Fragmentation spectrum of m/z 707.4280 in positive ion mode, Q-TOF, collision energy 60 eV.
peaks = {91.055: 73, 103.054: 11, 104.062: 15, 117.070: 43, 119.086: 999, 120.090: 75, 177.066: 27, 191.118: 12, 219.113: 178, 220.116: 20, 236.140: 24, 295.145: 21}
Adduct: [2M+H]+
Formula: C21H27N3O2
Smiles: CCCNC(=O)c1cccc(CNC(=O)NCc2ccc(CC)cc2)c1
